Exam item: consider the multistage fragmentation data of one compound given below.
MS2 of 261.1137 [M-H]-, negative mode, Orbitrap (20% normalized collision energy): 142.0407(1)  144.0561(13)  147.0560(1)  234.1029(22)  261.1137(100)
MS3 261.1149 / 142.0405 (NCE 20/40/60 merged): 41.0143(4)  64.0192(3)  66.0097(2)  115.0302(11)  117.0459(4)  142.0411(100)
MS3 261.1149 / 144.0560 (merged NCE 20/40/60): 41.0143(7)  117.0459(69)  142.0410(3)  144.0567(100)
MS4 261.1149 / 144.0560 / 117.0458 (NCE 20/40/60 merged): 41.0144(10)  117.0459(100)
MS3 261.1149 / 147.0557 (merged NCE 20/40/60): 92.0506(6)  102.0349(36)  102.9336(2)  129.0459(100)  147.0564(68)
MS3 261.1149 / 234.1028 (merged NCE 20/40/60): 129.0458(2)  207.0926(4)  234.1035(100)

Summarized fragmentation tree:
C16H13N4-, minus C8H9N gives C8H4N3-
C16H13N4-, minus C8H7N gives C8H6N3-, minus CHN gives C7H5N2-
C16H13N4-, minus CHN gives C15H12N3-
Molecular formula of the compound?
C16H14N4
Deduced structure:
c1cncc(C2CC2Nc2ncnc3ccccc23)c1
